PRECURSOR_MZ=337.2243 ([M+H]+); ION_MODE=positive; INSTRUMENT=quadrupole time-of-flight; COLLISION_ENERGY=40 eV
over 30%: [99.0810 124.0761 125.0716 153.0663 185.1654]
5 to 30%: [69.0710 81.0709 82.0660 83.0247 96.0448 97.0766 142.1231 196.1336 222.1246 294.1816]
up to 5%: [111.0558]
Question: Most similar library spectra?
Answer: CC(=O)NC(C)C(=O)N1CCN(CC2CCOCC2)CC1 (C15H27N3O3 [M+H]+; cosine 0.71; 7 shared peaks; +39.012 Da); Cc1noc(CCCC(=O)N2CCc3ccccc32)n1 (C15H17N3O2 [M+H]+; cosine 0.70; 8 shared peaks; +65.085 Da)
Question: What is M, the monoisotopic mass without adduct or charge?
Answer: 336.2161
Question: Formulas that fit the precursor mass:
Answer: C14H29FN4O4 (-0.8 ppm), C17H28N4O3 (+2.6 ppm), C17H31ClF2N2 (+7.9 ppm), C12H26F2N8O (-8.2 ppm), C22H28N2O (-9.3 ppm); 18 CHNOPSFCl formulas within 10 ppm
Question: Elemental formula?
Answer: C17H28N4O3
Question: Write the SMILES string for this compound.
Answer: Cc1noc(CCCC(=O)N2CCN(CC3CCOCC3)CC2)n1
